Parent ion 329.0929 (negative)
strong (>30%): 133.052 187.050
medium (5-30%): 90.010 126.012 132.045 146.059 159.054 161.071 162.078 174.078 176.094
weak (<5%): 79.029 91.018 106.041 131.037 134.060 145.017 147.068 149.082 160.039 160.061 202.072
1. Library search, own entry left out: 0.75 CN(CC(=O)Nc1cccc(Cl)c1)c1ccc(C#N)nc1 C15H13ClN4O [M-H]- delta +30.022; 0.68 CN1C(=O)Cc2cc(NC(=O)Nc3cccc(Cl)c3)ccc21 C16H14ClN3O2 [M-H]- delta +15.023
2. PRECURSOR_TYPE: [M-H]-
3. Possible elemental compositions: C8H14F4N8S (+1.1 ppm), C15H15ClN6O (+1.8 ppm), C18H19O4P (-5.8 ppm), C18H11FN6 (-8.3 ppm); 78 CHNOPSFCl formulas within 10 ppm
4. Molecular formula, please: C15H15ClN6O
5. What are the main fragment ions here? 176.094 C8H10N5-, 162.078 C7H8N5-, 133.052 C6H5N4-
6. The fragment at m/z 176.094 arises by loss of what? C7H4ClNO
7. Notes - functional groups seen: amide, benzene ring, pyrazole, pyrimidine, aryl chloride
8. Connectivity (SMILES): CN(CC(=O)Nc1ccc(Cl)cc1)c1ncnc2c1cnn2C
9. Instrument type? Bruker timsTOF Pro 2
10. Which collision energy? 40 eV
11. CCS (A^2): 179.2
